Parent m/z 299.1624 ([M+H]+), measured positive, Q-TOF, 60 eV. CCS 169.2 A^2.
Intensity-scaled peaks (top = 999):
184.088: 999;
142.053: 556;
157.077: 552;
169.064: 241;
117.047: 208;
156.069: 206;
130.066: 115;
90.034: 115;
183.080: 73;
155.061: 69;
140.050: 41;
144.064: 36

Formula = C15H18N6O
Smiles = c1cc(N2CC(OC)CC2c2nncn2C)nc(C#N)c1C
